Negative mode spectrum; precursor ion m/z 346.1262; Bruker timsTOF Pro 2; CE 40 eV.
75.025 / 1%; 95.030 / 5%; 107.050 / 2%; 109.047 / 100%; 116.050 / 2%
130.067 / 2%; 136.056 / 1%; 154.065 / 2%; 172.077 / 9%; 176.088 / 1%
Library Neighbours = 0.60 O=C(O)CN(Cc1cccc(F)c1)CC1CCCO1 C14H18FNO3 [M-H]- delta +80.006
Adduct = [M-H]-
Formula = C19H19F2NO3
Smiles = O=C(O)C(c1ccccc1F)N1CCC(O)(Cc2ccc(F)cc2)C1
